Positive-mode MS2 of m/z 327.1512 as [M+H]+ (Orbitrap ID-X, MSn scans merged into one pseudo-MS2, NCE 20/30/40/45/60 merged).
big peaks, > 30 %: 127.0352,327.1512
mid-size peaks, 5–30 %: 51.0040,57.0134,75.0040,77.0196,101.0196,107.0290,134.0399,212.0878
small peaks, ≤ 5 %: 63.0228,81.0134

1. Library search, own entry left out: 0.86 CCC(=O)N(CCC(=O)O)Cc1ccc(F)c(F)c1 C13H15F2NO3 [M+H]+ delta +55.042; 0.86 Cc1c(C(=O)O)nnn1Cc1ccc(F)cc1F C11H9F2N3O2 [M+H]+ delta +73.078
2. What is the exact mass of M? 326.1442
3. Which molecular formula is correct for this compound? C16H20F2N2O3
4. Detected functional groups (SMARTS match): amide; tertiary amine; benzene ring; morpholine; aryl fluoride
5. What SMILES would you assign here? O=C(C1CN(Cc2ccc(F)c(F)c2)CCO1)N1CCOCC1
6. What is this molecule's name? 4-[(3,4-difluorophenyl)methyl]-2-(morpholine-4-carbonyl)morpholine
